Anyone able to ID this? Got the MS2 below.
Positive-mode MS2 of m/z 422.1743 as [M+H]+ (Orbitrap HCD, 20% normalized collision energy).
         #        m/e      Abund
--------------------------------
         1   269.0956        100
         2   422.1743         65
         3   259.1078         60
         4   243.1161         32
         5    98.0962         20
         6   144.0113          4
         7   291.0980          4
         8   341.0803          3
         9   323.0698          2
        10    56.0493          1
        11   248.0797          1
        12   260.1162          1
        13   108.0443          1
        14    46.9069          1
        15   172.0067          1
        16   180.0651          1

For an [M+H]+ ion, the uncharged species has mass 422.1743 - 1.0073 = 421.1670 Da.
Formula: C20H27N3O5S, -0.3 ppm, RDBE 9 (one of 75 candidates at 5 ppm).
How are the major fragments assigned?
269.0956 C12H17N2O3S+, loss of C8H11NO2
259.1078 C14H15N2O3+, loss of C6H13NO2S
243.1161 C11H19N2O2S+, loss of C9H9NO3
144.0113 C5H6NO2S+, loss of C15H22N2O3
98.0962 C6H12N+, loss of C14H16N2O5S
Here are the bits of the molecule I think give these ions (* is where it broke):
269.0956 *C(=O)c1cc(S(=O)(=O)N2CCCC(C)C2)cn1C
259.1078 *c1cc(C(=O)Nc2cc(OC)ccc2OC)n(C)c1
243.1161 *c1cc(S(=O)(=O)N2CCCC(C)C2)cn1C
144.0113 *c1cc(S(*)(=O)=O)cn1C
Match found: C20H27N3O5S / COc1ccc(OC)c(NC(=O)c2cc(S(=O)(=O)N3CCCC(C)C3)cn2C)c1
